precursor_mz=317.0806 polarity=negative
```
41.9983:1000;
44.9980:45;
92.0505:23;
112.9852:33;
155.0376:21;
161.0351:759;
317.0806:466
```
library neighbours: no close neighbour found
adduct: [M-H]-
formula: C15H15ClN4O2
precursor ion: C15H14ClN4O2-
fragments: 161.0351 C8H5N2O2-, 41.9983 CNO-
groups: amide, benzene ring, pyrimidine, aryl chloride
smiles: CC(C)c1ncc(Cl)c(C(=O)Nc2ccc(C(N)=O)cc2)n1
name: N-(4-carbamoylphenyl)-5-chloro-2-(propan-2-yl)pyrimidine-4-carboxamide
instrument: Orbitrap ID-X, MSn scans merged into one pseudo-MS2
collision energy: merged NCE 20/30/40/60
